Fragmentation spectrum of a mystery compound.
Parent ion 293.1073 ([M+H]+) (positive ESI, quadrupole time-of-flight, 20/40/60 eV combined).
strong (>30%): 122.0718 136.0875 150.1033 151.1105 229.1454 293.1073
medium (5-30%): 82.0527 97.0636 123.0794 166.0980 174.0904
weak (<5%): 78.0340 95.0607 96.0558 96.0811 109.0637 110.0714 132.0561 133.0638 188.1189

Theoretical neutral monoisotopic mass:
292.0994
Determine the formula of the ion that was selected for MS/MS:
C13H17N4O2S+
Exercise: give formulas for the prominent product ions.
150.1033 C8H12N3+; 136.0875 C7H10N3+; 122.0718 C6H8N3+; 110.0714 C5H8N3+; 96.0558 C4H6N3+; 78.0340 C5H4N+
Looking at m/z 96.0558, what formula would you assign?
C4H6N3+
Seeing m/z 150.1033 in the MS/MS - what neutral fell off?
C5H5NO2S
Composition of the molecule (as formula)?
C13H16N4O2S
Double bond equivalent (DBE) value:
8
What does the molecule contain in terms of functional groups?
pyridine
Resolved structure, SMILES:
O=S(=O)(Cc1nnc2n1CCCCC2)c1ccccn1
